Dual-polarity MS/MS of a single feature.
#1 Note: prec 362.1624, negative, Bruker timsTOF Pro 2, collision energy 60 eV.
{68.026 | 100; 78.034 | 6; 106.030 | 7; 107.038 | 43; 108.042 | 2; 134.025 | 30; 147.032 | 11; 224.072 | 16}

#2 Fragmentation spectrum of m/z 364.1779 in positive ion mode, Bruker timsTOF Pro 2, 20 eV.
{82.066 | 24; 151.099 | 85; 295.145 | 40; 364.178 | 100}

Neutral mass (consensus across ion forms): 363.1697 from 362.1624 as [M-H]-, 363.1706 from 364.1779 as [M+H]+
Anyone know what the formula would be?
C20H21N5O2
Product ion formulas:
from the [M-H]- precursor, 224.072 C14H10NO2-; 147.032 C6H3N4O-; 134.025 C7H4NO2-; 107.038 C4H3N4-; 68.026 C2H2N3-
Structural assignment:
O=C(CN1CCC(n2cncn2)C1)Nc1ccc(Oc2ccccc2)cc1
